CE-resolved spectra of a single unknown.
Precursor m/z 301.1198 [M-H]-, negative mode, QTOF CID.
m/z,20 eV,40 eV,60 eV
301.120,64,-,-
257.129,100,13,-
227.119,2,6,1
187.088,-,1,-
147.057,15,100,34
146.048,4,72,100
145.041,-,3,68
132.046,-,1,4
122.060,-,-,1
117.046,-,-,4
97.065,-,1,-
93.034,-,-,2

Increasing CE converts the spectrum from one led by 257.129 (C15H17N2O2-) to one led by 146.048 (C8H6N2O-).
Formula	C16H18N2O4
Smiles	Cc1ccc2oc(N3CC4COCCC4(C(=O)O)C3)nc2c1
